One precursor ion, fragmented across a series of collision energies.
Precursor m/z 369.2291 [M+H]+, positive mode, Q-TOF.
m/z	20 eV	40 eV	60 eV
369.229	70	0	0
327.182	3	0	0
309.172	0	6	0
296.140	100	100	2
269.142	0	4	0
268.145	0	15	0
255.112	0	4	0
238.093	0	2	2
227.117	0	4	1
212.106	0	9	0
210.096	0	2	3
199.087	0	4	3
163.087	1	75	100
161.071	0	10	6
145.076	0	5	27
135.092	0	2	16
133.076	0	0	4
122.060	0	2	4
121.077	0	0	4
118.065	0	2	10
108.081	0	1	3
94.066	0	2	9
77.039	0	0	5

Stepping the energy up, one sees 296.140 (C17H18N3O2+) lose its lead to 163.087 (C9H11N2O+).
Annotated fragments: 296.140 C17H18N3O2+, 268.145 C16H18N3O+, 163.087 C9H11N2O+, 145.076 C9H9N2+, 135.092 C8H11N2+
Formula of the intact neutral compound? C21H28N4O2
Elucidated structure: Cc1ncc(C(=O)Nc2ccc(C)c(C(=O)N(C)C(C)C)c2)c(C(C)C)n1
